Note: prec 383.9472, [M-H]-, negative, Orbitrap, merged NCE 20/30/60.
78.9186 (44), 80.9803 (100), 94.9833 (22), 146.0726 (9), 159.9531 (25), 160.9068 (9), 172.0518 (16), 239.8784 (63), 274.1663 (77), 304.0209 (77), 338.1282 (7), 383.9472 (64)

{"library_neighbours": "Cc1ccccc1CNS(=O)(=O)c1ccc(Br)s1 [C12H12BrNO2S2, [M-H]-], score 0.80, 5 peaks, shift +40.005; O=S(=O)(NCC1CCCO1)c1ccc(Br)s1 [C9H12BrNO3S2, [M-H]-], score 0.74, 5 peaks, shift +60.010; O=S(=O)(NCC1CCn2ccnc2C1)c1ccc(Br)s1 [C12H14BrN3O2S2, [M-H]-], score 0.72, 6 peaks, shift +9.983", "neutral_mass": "384.9554", "formula": "C13H12BrN3O2S2", "precursor_ion": "C13H11BrN3O2S2-", "neutral_losses": "BrH (hydrogen bromide) to 304.0209", "diagnostic_ions": "78.9186 = bromide", "groups": "sulfonamide, pyridine, thiophene, aryl bromide", "name": "5-BROMO-N-(2-{1H-PYRROLO[2,3-B]PYRIDIN-3-YL}ETHYL)THIOPHENE-2-SULFONAMIDE", "smiles": "O=S(=O)(NCCc1c[nH]c2ncccc12)c1ccc(Br)s1"}
